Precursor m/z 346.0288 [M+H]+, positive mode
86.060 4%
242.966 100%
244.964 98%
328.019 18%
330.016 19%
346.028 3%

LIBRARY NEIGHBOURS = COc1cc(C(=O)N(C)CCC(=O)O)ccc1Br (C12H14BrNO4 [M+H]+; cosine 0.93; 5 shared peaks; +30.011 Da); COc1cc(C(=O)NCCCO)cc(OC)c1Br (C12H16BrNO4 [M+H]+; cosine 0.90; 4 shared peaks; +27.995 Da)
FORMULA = C13H16BrNO5
PRECURSOR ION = C13H17BrNO5+
SMILES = COc1cc(C(=O)NCC(C)C(=O)O)cc(OC)c1Br
NAME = 3-[(4-bromo-3,5-dimethoxyphenyl)formamido]-2-methylpropanoic acid
INSTRUMENT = Bruker timsTOF Pro 2
COLLISION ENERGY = 20 eV
CCS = 173.8
